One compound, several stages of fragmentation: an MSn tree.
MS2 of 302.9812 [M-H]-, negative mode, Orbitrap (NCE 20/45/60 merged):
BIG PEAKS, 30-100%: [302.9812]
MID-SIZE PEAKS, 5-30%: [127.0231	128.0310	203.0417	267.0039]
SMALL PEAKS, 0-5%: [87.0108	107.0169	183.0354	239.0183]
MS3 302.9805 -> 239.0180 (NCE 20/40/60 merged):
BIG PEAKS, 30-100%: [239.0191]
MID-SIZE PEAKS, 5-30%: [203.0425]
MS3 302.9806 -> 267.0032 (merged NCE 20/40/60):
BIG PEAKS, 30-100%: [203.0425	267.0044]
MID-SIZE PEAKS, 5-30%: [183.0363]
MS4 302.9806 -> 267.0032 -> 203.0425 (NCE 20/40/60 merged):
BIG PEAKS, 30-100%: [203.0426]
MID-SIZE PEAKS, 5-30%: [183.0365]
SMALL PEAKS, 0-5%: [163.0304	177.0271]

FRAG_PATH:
C11H6ClF2N2O2S- -(ClH)-> C11H5F2N2O2S-
From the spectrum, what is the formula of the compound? C11H7ClF2N2O2S
Which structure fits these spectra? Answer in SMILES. O=S(=O)(Nc1ccc(F)c(F)c1)c1cccnc1Cl
Name: 2-chloro-N-(3,4-difluorophenyl)-3-pyridinesulfonamide
